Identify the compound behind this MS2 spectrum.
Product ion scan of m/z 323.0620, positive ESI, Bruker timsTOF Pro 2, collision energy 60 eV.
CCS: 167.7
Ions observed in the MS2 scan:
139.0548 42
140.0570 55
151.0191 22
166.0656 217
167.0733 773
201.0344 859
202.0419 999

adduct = [M+H]+
formula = C15H15ClN2O2S
smiles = O=S1(=O)CCCN1Cc1cccc(-c2cc(Cl)ccn2)c1
